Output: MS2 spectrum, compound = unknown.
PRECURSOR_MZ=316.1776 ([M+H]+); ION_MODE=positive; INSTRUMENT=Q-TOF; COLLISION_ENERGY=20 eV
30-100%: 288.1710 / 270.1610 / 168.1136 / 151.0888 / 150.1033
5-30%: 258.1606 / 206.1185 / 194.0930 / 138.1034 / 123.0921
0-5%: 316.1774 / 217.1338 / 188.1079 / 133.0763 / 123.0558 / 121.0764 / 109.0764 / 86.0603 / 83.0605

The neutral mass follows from [M+H]+ as 316.1776 - 1.0073 = 315.1703 Da.
23 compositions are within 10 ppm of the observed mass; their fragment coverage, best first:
C16H21N5O2 +2.5 ppm, 85%
C14H26N3O3P -2.7 ppm, 74%
C13H25N5O2S -8.2 ppm, 74%
C13H22FN5O3 -1.1 ppm, 70%
Formula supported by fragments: C16H21N5O2, +2.5 ppm, RDBE 9.
Reading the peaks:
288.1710 C16H22N3O2+, loss of nitrogen (N2)
270.1610 C16H20N3O+, loss of H2N2O
194.0930 C9H12N3O2+, loss of C7H10N2
168.1136 C8H14N3O+, loss of C8H8N2O
151.0888 C8H11N2O+, loss of C8H11N3O
150.1033 C8H12N3+, loss of C8H10N2O2
138.1034 C7H12N3+, loss of C9H10N2O2
This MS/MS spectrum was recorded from C#CCCC1(CCC(=O)NC2CCOC2c2nccn2C)N=N1, which has the formula C16H21N5O2.
